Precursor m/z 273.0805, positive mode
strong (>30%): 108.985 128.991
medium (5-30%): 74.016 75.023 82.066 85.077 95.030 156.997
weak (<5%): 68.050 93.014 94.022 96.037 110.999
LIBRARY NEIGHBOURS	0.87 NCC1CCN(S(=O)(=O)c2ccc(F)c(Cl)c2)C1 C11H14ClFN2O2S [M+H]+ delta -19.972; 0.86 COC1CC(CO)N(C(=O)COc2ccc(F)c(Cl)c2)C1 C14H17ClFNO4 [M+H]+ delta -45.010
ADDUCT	[M+H]+
NEUTRAL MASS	272.0728
CANDIDATE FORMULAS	C12H14ClFN2O2 (+1.6 ppm), C8H7F3N8 (-5.0 ppm), C12H16O5S (+5.1 ppm); 31 CHNOPSFCl formulas within 10 ppm
FORMULA	C12H14ClFN2O2
PRECURSOR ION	C12H15ClFN2O2+
SMILES	NC1CCN(C(=O)COc2ccc(F)c(Cl)c2)C1
INSTRUMENT	Bruker timsTOF Pro 2
COLLISION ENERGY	60 eV
CCS	161.9
